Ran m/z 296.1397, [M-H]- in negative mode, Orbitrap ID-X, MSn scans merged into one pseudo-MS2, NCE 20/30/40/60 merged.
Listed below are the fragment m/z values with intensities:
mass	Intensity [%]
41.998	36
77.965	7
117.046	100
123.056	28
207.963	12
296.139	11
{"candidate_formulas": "C9H23N5O4S (-0.3 ppm), C17H19N3O2 (-2.5 ppm), C11H24ClN3O4 (+4.9 ppm); 11 CHNOPSFCl formulas within 5 ppm", "formula": "C17H19N3O2", "fragments": "123.056 C6H7N2O-; 117.046 C7H5N2-; 41.998 CNO-", "smiles": "N(CC1CC1c1ccccc1)C(=O)c1cc(C(N)=O)cn1C"}
